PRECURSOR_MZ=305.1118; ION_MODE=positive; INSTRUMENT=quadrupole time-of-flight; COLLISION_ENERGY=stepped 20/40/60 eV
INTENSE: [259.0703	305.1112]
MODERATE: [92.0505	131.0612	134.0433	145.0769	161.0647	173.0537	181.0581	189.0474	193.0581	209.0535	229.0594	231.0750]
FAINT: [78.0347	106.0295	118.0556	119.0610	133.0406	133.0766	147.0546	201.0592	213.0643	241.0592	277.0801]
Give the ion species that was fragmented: [M+H]+. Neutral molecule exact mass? 304.1035. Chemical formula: C13H15F3N2O3. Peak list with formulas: 277.0801 C11H12F3N2O3+; 259.0703 C11H10F3N2O2+; 241.0592 C11H8F3N2O+; 231.0750 C10H10F3N2O+; 229.0594 C10H8F3N2O+; 147.0546 C8H7N2O+; 134.0433 C5H6F2NO+; 133.0766 C8H9N2+. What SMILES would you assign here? CCOC(=O)c1cccnc1N1CCOC(C(F)(F)F)C1.
